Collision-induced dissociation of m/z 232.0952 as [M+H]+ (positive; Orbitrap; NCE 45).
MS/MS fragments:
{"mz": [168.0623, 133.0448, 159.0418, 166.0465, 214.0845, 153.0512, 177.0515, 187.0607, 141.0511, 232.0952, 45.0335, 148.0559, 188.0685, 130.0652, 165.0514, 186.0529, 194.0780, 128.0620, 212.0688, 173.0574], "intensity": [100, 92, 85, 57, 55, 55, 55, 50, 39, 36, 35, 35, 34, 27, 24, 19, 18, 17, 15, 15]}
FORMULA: C11H12F3NO
SMILES: FC(F)(F)c1cccc(C2CNCCO2)c1
NAME: Flumexadol
